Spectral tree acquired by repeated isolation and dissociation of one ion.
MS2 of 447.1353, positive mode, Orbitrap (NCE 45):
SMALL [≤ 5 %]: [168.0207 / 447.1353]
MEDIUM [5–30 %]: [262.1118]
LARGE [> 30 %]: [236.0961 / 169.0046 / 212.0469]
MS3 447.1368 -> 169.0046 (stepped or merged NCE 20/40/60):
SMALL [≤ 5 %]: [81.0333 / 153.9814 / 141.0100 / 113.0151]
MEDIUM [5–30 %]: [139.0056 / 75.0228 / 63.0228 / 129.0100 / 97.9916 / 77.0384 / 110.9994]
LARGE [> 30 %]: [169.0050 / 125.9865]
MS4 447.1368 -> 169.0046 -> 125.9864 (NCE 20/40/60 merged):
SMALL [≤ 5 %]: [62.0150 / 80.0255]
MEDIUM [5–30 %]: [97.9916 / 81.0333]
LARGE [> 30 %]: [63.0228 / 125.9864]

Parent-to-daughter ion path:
C20H24ClN6O2S+ -(C12H18N6S)-> C8H6ClO2+ -(C2H3O)-> C6H3ClO+
Adduct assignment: [M+H]+. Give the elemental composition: C20H23ClN6O2S. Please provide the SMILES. COc1ccc(Cl)cc1C(=O)NCCn1ncc2c(N3CCCC3)nc(SC)nc21.
